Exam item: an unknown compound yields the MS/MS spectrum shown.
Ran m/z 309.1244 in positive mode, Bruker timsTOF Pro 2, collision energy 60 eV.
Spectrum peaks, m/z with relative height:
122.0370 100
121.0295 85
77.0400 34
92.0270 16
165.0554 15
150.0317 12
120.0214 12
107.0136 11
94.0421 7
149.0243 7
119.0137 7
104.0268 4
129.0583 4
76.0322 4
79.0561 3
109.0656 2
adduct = [M+H]+
formula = C18H16N2O3
smiles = COc1cccc(C(=O)Nc2cccc3cccnc23)c1OC
name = 2,3-dimethoxy-N-(quinolin-8-yl)benzamide
